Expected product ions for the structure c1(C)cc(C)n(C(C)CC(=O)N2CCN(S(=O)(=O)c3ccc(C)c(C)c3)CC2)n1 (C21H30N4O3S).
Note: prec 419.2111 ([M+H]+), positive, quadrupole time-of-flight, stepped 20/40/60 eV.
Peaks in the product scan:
**+++ (above 30% of base peak)** 97.076 [C5H9N2+] 165.103 [C9H13N2O+] 419.212 [C21H31N4O3S+]
**++ (5-30%)** 69.033 [C4H5O+] 105.070 [C8H9+] 123.092 [C7H11N2+] 255.117 323.143 [C16H23N2O3S+]
**+ (below 5%)** 85.076 [C4H9N2+] 169.032 [C8H9O2S+]
